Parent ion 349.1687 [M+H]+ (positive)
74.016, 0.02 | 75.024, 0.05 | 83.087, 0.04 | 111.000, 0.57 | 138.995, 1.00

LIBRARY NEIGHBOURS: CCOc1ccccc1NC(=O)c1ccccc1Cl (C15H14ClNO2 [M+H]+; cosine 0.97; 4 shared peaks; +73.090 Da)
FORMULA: C19H25ClN2O2
PRECURSOR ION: C19H26ClN2O2+
FRAGMENTS: 138.995 C7H4ClO+; 111.000 C6H4Cl+; 83.087 C6H11+; 75.024 C6H3+
SMILES: O=C(NC1CCN(C(=O)c2ccccc2Cl)CC1)C1CCCCC1
NAME: N-[1-(2-chlorobenzoyl)piperidin-4-yl]cyclohexanecarboxamide
INSTRUMENT: Bruker timsTOF Pro 2
COLLISION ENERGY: 60 eV
CCS: 185.7
